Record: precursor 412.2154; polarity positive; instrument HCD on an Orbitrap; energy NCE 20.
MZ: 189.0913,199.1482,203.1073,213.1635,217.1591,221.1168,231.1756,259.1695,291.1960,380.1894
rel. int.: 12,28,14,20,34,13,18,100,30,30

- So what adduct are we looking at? [M+H-H2O]+
- What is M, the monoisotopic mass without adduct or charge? 429.2185
- Which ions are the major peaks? 380.1894 C20H30NO4S+; 291.1960 C18H27O3+; 259.1695 C17H23O2+; 231.1756 C16H23O+
- State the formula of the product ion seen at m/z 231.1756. C16H23O+
- Which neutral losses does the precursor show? CH4O (methanol) to 380.1894
- What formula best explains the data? C21H35NO6S
- Please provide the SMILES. OC1(C)C=CC(OC)C(C)=CCCC(C)C(C)OC(=O)CC1SCC(N)C(=O)O
